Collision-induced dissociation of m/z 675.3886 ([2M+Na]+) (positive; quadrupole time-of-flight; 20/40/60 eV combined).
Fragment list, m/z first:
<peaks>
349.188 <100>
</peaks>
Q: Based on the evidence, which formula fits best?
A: C20H26N2O2
Q: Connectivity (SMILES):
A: COCC(Cc1ccccc1)N(C)C(=O)NCc1cccc(C)c1
